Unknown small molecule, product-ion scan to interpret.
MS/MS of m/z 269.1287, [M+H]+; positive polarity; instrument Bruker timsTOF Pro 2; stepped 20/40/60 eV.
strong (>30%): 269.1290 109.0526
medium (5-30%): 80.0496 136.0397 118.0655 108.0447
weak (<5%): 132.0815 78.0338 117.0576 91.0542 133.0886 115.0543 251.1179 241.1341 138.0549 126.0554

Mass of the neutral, [M+H]+ basis: 269.1287 - 1.0073 = 268.1214 Da
The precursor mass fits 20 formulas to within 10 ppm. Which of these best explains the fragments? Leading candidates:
C16H16N2O2 +0.9 ppm, 98%
C13H17FN2O3 -3.3 ppm, 97%
C9H13FN8O +6.7 ppm, 84%
Top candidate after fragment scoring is C16H16N2O2 at +0.9 ppm with RDBE 10.
Explained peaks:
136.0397 C7H6NO2+, loss of C9H11N
132.0815 C9H10N+, loss of C7H7NO2
118.0655 C8H8N+, loss of C8H9NO2
109.0526 C6H7NO+, loss of C10H10NO
108.0447 C6H6NO+, loss of C10H11NO
80.0496 C5H6N+, loss of C11H11NO2
Compound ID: 1-methyl-4-(2-methyl-2,3-dihydro-1H-indole-1-carbonyl)-1,2-dihydropyridin-2-one; molecular formula C16H16N2O2; SMILES CC1Cc2ccccc2N1C(=O)c1ccn(C)c(=O)c1
